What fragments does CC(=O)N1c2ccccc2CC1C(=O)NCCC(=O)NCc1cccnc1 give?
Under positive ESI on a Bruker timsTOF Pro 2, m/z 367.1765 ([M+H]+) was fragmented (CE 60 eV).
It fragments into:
"118.0658","100" [C8H8N+] "91.0550","10" [C7H7+] "109.0768","5" [C6H9N2+] "92.0514","5" [C6H6N+] "117.0583","2" [C8H7N+]
CCS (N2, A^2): 181.4
